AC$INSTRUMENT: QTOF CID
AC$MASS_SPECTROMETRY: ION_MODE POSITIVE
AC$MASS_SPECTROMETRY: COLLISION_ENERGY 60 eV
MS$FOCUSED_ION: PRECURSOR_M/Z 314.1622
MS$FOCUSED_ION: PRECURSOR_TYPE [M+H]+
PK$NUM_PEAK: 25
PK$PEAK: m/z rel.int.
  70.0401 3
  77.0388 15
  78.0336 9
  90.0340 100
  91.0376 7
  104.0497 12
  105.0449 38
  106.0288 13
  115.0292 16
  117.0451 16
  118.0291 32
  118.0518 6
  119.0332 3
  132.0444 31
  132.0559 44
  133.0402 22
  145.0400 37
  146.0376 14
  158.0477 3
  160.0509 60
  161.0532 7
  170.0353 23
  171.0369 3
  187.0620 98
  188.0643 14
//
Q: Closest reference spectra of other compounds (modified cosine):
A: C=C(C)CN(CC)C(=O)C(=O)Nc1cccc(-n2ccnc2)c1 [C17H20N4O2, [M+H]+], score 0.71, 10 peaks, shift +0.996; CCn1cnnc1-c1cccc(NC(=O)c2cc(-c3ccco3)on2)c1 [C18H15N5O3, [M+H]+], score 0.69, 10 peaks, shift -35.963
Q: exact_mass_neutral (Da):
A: 313.1539
Q: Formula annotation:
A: C16H19N5O2
Q: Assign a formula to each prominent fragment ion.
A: 187.0620 C9H7N4O+, 105.0449 C6H5N2+, 90.0340 C6H4N+
Q: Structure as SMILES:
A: C(=O)(Nc1ccc(-n2cncn2)cc1)C(=O)N(CC)CC(=C)C
